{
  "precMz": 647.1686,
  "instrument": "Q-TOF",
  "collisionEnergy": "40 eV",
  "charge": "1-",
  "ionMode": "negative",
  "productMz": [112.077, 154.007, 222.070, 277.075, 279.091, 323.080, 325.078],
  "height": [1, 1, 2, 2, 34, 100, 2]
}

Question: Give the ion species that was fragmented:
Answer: [2M-H]-
Question: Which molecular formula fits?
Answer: C15H17ClN2O4
Question: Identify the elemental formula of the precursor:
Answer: C30H33Cl2N4O8-
Question: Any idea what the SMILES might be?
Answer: CNC(=O)C1CCC(C(=O)O)N(C(=O)c2ccc(Cl)cc2)C1
